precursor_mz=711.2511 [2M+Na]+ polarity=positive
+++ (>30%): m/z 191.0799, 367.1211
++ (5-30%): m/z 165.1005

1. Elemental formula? C17H20N4O2S
2. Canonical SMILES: O=C(NCCCN1CCCC1=O)Nc1nc(-c2ccccc2)cs1
3. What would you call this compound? 3-[3-(2-oxopyrrolidin-1-yl)propyl]-1-(4-phenyl-1,3-thiazol-2-yl)urea
4. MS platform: Bruker timsTOF Pro 2
5. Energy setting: 40 eV
6. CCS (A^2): 263.6
